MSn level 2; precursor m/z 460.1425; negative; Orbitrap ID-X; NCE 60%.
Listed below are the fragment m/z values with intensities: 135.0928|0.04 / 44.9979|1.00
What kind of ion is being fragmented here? [M+HCOO]-
Mass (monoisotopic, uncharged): 415.1445
Anyone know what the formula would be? C17H26ClN5O3S
Product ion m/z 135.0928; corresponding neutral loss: C10H16ClN3O5S
Groups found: amide, sulfonamide, piperidine, pyrimidine, aryl chloride
SMILES: c1(Cl)cnc(N(C)C2CCN(C(=O)C3CCN(S(C)(=O)=O)CC3)CC2)nc1
